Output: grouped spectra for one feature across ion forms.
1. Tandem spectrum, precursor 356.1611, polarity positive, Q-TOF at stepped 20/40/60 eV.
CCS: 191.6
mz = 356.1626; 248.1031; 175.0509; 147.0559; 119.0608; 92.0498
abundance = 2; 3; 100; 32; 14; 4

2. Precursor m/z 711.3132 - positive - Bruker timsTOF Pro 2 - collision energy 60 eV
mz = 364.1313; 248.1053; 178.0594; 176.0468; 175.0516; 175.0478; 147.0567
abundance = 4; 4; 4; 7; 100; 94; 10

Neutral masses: 355.1538 from 356.1611 as [M+H]+, 355.1530 from 711.3132 as [2M+H]+.
{"formula": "C19H21N3O4", "fragments": "from the [2M+H]+ precursor, 178.0594 C8H8N3O2+, 176.0468 C8H6N3O2+, 175.0516 C9H7N2O2+, 147.0567 C8H7N2O+", "smiles": "Cc1cccc(OCC(O)CNC(=O)c2ccc3c(c2)[nH]c(=O)n3C)c1"}
